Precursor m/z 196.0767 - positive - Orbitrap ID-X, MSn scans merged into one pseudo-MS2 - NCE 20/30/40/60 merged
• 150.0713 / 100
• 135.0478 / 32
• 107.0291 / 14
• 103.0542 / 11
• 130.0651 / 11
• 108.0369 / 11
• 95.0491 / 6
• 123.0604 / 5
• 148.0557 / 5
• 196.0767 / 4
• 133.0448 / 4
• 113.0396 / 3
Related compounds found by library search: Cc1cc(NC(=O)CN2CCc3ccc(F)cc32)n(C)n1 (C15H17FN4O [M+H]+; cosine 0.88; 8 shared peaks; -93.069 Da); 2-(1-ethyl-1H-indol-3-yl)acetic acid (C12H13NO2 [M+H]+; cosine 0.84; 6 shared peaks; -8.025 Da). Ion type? [M+H]+. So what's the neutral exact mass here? 195.0696. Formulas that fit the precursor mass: C10H10FNO2 (-0.7 ppm), C5H11ClFN5 (+3.7 ppm). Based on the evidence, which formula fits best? C10H10FNO2. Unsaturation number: 6. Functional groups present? carboxylic acid; aniline nitrogen; benzene ring; aryl fluoride. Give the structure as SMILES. C1CNc2cc(F)ccc2C1C(=O)O.
